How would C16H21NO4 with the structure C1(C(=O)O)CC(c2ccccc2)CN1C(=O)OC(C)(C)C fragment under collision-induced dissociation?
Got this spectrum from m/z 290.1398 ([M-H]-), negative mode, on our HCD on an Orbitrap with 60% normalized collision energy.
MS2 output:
large, >30%	86.0241 [C3H4NO2-], 73.0652 [C4H9O-], 57.0340 [C3H5O-]
medium, 5-30%	190.0864, 112.0033 [C4H2NO3-], 68.0135 [C3H2NO-], 41.9980 [CNO-]
